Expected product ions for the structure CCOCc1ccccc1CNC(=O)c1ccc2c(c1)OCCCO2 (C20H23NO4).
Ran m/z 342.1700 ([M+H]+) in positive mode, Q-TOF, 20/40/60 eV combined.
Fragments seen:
93.0698 ... 4%; 105.0700 ... 4%; 107.0130 ... 5%; 121.0287 ... 8%; 137.0238 ... 6%; 149.0240 ... 13%; 177.0554 ... 100%; 296.1286 ... 31%
